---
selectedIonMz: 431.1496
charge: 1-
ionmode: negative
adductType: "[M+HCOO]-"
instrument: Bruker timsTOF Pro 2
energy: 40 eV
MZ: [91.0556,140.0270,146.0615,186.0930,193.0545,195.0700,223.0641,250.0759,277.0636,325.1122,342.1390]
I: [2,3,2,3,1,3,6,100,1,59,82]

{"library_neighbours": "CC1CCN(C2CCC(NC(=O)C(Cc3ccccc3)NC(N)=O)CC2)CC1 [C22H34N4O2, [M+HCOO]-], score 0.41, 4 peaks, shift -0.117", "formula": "C20H23ClN4O2", "fragments": "342.1390 C19H21ClN3O-, 325.1122 C19H18ClN2O-, 250.0759 C12H13ClN3O-, 223.0641 C11H12ClN2O-, 186.0930 C12H12NO-, 140.0270 C7H7ClN-", "smiles": "NC(=O)NC(Cc1ccccc1)C(=O)NC1CCN(c2ccc(Cl)cc2)C1"}
